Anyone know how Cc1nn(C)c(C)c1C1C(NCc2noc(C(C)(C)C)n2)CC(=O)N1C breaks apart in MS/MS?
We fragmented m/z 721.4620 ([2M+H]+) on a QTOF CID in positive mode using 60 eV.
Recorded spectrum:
98.072[0.04] (C4H8N3+), 111.092[0.09] (C6H11N2+), 123.092[0.15] (C7H11N2+), 125.071[0.16] (C6H9N2O+), 167.093[0.15] (C7H11N4O+), 176.119[0.18] (C10H14N3+), 192.114[0.04] (C10H14N3O+), 204.114[0.30] (C11H14N3O+), 206.129[0.19] (C11H16N3O+), 209.140[0.08] (C10H17N4O+), 220.109[0.04] (C11H14N3O2+), 229.106[0.05] (C12H13N4O+), 235.157[0.14] (C12H19N4O+), 251.151[0.41] (C12H19N4O2+), 330.193[1.00] (C17H24N5O2+)
Ion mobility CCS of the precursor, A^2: 280.8
